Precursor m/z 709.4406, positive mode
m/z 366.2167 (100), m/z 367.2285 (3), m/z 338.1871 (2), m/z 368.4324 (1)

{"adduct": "[2M+Na]+", "formula": "C20H29N3O2", "precursor_ion": "C40H58N6NaO4+", "instrument": "Bruker timsTOF Pro 2", "collision_energy": "60 eV", "ccs": "272.0"}
